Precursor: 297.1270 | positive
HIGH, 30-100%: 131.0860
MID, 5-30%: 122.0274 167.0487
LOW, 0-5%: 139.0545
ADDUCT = [M+H]+
FORMULA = C14H20N2O3S
FRAGMENTS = 167.0487 C4H11N2O3S+; 131.0860 C10H11+; 122.0274 C3H8NO2S+
SMILES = C1(NC(=O)C(C)NS(C)(=O)=O)c2ccccc2CC1C
INSTRUMENT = Bruker timsTOF Pro 2
COLLISION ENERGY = 20 eV
CCS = 167.0
